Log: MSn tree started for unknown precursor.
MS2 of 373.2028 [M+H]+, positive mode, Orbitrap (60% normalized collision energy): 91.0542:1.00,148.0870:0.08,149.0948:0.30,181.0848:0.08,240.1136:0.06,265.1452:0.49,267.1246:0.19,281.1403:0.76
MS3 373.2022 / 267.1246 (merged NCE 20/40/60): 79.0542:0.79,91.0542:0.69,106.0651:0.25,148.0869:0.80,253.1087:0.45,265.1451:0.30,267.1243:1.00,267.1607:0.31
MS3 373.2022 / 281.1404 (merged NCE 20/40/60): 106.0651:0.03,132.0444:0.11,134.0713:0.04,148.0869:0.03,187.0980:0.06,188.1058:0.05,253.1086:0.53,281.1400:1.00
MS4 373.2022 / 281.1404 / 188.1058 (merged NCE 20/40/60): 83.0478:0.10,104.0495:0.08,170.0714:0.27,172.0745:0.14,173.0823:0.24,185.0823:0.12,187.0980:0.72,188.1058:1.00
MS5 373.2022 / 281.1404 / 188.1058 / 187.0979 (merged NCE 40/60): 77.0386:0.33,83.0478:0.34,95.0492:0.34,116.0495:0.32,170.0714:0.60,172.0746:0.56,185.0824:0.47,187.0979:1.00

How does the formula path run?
C23H25N4O+, minus C8H10 gives C15H15N4O+
C23H25N4O+, minus C7H8 gives C16H17N4O+, minus C6H5O gives C10H12N4+, minus H gives C10H11N4+
Formula	C23H24N4O
Smiles	c1ccc(CNc2nc(N3CCOc4ccccc43)nc3c2CCCC3)cc1
